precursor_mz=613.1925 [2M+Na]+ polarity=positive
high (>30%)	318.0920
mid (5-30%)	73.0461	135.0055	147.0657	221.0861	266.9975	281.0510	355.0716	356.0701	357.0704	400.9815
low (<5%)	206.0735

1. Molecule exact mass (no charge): 295.1020
2. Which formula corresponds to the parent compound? C15H15F2NO3
3. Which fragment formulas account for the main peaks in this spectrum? 206.0735 C10H11F2NNa+; 135.0055 C5H4NaO3+
4. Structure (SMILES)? O=C(O)C1CC1C(=O)NC(c1cc(F)ccc1F)C1CC1
5. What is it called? 2-{[cyclopropyl(2,5-difluorophenyl)methyl]carbamoyl}cyclopropane-1-carboxylic acid
6. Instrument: Bruker timsTOF Pro 2
7. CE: 40 eV
8. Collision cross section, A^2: 229.9
